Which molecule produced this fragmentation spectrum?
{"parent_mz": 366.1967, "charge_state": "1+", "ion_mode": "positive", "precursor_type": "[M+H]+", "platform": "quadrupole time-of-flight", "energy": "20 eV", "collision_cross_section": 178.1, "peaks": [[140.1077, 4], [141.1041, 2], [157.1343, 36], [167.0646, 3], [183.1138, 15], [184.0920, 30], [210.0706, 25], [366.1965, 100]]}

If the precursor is [M+H]+, then M = 366.1967 - 1.0073 = 365.1894 Da.
Taking C17H27N5O2S from the 42 candidates at 10 ppm (+2.4 ppm error, RDBE 7).
Fragments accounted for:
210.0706 C9H12N3OS+, loss of C8H16N2O
184.0920 C8H14N3S+, loss of C9H14N2O2
183.1138 C9H15N2O2+, loss of C8H13N3S
167.0646 C8H11N2S+, loss of C9H17N3O2
157.1343 C8H17N2O+, loss of C9H11N3OS
140.1077 C8H14NO+, loss of C9H14N4OS
Structure: CC(=O)N1CCCC(CNC(=O)NC2CCN(c3nccs3)CC2)C1 (C17H27N5O2S).
